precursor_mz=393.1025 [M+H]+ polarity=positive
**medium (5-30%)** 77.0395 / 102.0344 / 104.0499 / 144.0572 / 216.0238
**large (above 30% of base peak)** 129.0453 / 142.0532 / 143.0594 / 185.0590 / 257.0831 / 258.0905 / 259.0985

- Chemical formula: C20H16N4O3S
- Major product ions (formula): 259.0985 C16H11N4+, 257.0831 C16H9N4+, 77.0395 C6H5+
- Which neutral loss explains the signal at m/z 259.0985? C4H6O3S
- Give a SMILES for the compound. c1cccc2nc(CSC(C)C(=O)O)n3nc(-c4ccccc4)c(=O)nc3c12
- MS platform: Bruker timsTOF Pro 2
- Which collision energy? 60 eV
- Collision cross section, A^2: 186.0
